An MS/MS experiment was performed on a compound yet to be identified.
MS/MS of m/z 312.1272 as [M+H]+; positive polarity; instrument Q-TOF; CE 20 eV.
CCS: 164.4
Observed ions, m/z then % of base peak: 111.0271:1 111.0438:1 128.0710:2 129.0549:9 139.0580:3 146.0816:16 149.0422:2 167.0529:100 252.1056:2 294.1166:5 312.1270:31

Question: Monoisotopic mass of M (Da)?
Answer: 311.1191
Question: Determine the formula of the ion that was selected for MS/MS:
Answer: C15H22NO4S+
Question: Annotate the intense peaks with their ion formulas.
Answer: 167.0529 C9H11OS+, 146.0816 C6H12NO3+, 129.0549 C6H9O3+
Question: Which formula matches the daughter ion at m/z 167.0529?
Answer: C9H11OS+
Question: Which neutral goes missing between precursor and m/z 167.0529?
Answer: C6H11NO3
Question: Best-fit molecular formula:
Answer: C15H21NO4S
Question: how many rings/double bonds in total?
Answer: 6
Question: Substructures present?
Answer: carboxylic acid; amide; thiophene
Question: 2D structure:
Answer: Cc1ccc(CCCC(=O)NC2(CC(=O)O)CCOC2)s1
